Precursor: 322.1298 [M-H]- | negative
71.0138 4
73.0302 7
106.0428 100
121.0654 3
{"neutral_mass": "323.1369", "formula": "C16H21NO6", "fragments": "106.0428 C7H6O-; 73.0302 C3H5O2-; 71.0138 C3H3O2-", "groups": "carboxylic acid, amide, methoxy, benzene ring, morpholine", "smiles": "COc1cccc(COC(C)C(=O)N2CCOCC2C(=O)O)c1", "instrument": "Bruker timsTOF Pro 2", "collision_energy": "60 eV", "ccs": "172.9"}
